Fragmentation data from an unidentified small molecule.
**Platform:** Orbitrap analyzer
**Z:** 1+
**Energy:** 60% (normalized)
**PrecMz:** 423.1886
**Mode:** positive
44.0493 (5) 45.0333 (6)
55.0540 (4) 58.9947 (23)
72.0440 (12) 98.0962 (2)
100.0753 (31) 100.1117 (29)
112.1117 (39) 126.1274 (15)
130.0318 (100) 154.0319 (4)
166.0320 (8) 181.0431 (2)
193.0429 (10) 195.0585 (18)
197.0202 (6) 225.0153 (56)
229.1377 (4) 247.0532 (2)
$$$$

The [M+H]+ assignment implies a neutral mass of 423.1886 - 1.0073 = 422.1813 Da.
Entry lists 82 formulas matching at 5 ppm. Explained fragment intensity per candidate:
C20H30N4O2S2 +0.7 ppm, 100%
C19H32ClFN2O3S +1.7 ppm, 97%
C18H32FN2O4PS +2.1 ppm, 99%
The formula C20H30N4O2S2 best accounts for the observed fragments, at +0.7 ppm and RDBE 8.
Annotated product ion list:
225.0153 C9H9N2OS2+, loss of C11H22N2O
130.0318 C5H8NOS+, loss of C15H23N3OS
112.1117 C7H14N+, loss of C13H17N3O2S2
100.1117 C6H14N+, loss of C14H17N3O2S2
100.0753 C5H10NO+, loss of C15H21N3OS2
Matched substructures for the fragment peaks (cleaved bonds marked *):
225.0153 *SCc1nc2sc(C)c(C)c2c(=O)[nH]1
112.1117 *CN1CCCC(C)C1
100.1117 *N1CCCC(C)C1
100.0753 *CCNC(=O)C(*)C
Annotation: Cc1sc2nc(CSC(C)C(=O)NCCN3CCCC(C)C3)[nH]c(=O)c2c1C, C20H30N4O2S2
